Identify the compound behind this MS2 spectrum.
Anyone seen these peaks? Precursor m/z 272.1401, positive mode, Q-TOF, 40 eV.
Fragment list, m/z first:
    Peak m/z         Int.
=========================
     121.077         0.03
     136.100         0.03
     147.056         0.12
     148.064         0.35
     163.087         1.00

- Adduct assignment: [M+H]+
- Give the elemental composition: C15H17N3O2
- Structure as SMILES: CC(C)c1ccc(NC(=O)c2cc(C3CC3)on2)cn1
